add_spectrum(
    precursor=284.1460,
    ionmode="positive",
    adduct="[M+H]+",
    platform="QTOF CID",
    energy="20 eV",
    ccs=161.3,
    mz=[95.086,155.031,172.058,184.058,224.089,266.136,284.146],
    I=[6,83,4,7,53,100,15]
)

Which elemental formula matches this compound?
C15H19F2NO2
Predicted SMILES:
Cc1cc(F)c(C(=O)N2CCCC2CC(C)O)cc1F
Name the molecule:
1-[1-(2,5-difluoro-4-methylbenzoyl)pyrrolidin-2-yl]propan-2-ol
